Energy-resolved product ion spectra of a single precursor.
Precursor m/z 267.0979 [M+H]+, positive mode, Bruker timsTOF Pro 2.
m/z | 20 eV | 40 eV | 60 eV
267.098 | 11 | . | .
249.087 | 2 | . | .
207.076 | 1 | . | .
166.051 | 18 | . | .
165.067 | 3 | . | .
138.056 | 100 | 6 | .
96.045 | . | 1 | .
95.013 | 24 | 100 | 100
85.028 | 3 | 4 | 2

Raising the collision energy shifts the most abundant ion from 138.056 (C7H8NO2+) to 95.013 (C5H3O2+).
Q: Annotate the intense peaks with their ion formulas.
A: 166.051 C8H8NO3+; 138.056 C7H8NO2+; 95.013 C5H3O2+
Q: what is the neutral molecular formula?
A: C12H14N2O5
Q: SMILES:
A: CC(NC(=O)c1ccco1)C(=O)NC1COC(=O)C1
Q: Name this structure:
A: 2-[(furan-2-yl)formamido]-N-[(3S)-5-oxooxolan-3-yl]propanamide
